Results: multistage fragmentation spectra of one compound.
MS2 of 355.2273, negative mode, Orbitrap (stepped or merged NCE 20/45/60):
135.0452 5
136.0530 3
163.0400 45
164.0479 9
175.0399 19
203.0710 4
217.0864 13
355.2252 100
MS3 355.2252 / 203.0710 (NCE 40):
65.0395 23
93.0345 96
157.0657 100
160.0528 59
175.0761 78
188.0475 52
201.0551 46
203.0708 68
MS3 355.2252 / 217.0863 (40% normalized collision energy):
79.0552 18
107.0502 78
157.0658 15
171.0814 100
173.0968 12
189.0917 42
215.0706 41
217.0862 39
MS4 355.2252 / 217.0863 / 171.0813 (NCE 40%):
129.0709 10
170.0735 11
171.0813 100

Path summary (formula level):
C23H31O3-, minus C11H20 gives C12H11O3-
C23H31O3-, minus C10H18 gives C13H13O3-, minus CH2O2 gives C12H11O-
Which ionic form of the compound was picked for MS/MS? [M-H]-. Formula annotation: C23H32O3. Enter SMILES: CC(C)=CCCC(C)=CCCC(C)=CCc1c(O)cc(C)c(C=O)c1O. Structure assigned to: Ilicicolin B. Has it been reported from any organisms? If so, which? Neonectria coccinea, Nectria selenosporii, Albatrellus ovinus.
